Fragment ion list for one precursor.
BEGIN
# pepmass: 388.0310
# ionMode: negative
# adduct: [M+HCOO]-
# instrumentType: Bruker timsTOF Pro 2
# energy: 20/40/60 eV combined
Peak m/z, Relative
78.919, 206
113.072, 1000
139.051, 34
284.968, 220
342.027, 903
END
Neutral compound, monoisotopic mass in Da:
343.0332
State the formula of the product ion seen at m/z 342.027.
C13H14BrFN3O2-
Predicted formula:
C13H15BrFN3O2
Double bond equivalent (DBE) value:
7
Which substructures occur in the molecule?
amide, urea, benzene ring, aryl fluoride, aryl bromide
Structure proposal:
C=CCNC(=O)CNC(=O)NCc1ccc(F)cc1Br
Compound:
2-({[(2-bromo-4-fluorophenyl)methyl]carbamoyl}amino)-N-(prop-2-en-1-yl)acetamide
